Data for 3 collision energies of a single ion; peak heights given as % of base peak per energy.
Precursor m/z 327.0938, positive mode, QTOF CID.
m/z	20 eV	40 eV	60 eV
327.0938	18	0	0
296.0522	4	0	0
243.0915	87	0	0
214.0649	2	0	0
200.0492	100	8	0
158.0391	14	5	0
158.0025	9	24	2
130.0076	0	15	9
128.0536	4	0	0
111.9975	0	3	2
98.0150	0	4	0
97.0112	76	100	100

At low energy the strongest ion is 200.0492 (C7H10N3O2S+), but at high energy 97.0112 (C5H5S+) outgrows it.
{"adduct": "[M+H]+", "fragments": "243.0915 C9H15N4O2S+, 200.0492 C7H10N3O2S+, 158.0391 C5H8N3OS+, 158.0025 C4H4N3O2S+, 130.0076 C3H4N3OS+, 97.0112 C5H5S+", "formula": "C13H18N4O2S2", "smiles": "CCCn1c(O)nnc1SCC(=O)N(C)Cc1cccs1"}
